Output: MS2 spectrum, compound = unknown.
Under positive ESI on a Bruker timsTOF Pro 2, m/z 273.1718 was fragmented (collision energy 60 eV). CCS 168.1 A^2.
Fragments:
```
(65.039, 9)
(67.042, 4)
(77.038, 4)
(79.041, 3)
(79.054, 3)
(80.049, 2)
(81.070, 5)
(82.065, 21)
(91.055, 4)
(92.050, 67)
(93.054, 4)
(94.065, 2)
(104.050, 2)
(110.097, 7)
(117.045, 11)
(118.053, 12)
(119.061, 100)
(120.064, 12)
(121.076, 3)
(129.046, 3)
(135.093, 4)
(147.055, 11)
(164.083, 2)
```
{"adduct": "[M+H]+", "fragments": "119.061 C7H7N2+; 92.050 C6H6N+; 82.065 C5H8N+", "formula": "C15H20N4O", "groups": "amide, secondary amine, aniline nitrogen, pyridine, pyrrolidine", "smiles": "O=C(NC1CCNC12CCC2)c1ccnc2c1CCN2"}
